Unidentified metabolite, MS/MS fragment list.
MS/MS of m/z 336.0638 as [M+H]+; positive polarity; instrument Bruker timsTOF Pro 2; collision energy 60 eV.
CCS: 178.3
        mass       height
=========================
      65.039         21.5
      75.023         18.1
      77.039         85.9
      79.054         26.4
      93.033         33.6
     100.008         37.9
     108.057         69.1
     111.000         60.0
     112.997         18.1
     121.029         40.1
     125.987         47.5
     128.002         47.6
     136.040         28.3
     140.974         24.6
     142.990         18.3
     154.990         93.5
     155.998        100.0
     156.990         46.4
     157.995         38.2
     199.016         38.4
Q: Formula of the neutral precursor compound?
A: C16H14ClNO5
Q: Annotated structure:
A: COc1cc(C(=O)Nc2ccc3c(c2)OCO3)cc(Cl)c1OC
